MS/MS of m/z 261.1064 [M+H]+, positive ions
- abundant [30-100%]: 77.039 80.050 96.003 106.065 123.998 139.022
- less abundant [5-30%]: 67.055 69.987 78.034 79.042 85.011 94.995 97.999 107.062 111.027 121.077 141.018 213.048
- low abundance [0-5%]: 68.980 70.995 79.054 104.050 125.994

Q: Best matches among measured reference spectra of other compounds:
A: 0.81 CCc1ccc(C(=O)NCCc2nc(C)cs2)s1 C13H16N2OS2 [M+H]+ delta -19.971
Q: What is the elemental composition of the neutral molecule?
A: C14H16N2OS
Q: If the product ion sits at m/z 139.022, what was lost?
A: C7H10N2
Q: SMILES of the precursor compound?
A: CCc1ccc(C(=O)NC(C)c2cccnc2)s1
Q: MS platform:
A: Bruker timsTOF Pro 2
Q: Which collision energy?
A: 60 eV
Q: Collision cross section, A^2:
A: 167.2
